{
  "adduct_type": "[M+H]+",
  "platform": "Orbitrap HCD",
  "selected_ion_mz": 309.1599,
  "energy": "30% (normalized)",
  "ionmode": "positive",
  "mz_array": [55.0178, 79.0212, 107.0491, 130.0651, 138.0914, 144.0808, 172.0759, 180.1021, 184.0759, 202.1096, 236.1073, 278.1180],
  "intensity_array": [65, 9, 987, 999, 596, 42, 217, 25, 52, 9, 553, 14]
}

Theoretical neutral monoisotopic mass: 308.1525
Candidate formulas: C19H20N2O2 (+0.5 ppm), C11H21F5N2O2 (+1.0 ppm), C16H24ClF3 (+2.5 ppm), C14H20F4N2O (+4.7 ppm); 14 CHNOPSFCl formulas within 5 ppm
Which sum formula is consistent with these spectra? C19H20N2O2
Peak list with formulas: 184.0759 C12H10NO+; 172.0759 C11H10NO+; 144.0808 C10H10N+; 138.0914 C8H12NO+; 130.0651 C9H8N+; 107.0491 C7H7O+; 55.0178 C3H3O+
SMILES: CN(Cc1cccc(O)c1)C(=O)CCc1c[nH]c2ccccc12
